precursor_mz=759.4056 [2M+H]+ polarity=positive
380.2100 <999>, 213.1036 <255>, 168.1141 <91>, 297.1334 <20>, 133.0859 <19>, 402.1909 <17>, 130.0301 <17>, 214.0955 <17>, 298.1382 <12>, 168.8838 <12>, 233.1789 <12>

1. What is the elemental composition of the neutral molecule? C21H25N5O2
2. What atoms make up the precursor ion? C42H51N10O4+
3. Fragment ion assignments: 380.2100 C21H26N5O2+; 213.1036 C13H13N2O+; 168.1141 C8H14N3O+
4. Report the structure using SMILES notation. CC(C)N(C)c1cnn(C2CCCN(C(=O)c3ccc(C#N)cc3)C2)c(=O)c1
5. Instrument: Bruker timsTOF Pro 2
6. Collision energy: 60 eV
7. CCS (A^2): 283.0
